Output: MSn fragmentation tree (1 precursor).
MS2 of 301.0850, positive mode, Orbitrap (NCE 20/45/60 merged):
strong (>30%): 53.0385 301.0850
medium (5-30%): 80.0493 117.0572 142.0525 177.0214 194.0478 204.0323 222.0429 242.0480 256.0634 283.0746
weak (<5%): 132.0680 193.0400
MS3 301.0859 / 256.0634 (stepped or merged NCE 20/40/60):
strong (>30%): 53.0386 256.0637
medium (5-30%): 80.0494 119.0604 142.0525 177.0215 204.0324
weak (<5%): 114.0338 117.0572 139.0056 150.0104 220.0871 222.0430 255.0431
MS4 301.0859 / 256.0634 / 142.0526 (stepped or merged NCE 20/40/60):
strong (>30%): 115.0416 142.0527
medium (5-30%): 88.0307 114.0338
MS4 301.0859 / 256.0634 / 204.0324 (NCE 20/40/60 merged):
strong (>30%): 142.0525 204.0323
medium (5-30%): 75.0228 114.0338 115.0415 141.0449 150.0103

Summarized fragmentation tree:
C15H14ClN4O+, minus CH3NO gives C14H11ClN3+, minus C5H5ClN gives C9H6N2+
C15H14ClN4O+, minus CH3NO gives C14H11ClN3+, minus C4H4 gives C10H7ClN3+
1. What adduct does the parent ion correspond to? [M+H]+
2. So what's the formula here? C15H13ClN4O
3. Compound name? N-[1-(2-chlorophenyl)-1H-pyrazol-3-yl]-2-(1-cyanocyclopropyl)acetamide
4. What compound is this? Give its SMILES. N#CC1(CC(=O)Nc2ccn(-c3ccccc3Cl)n2)CC1
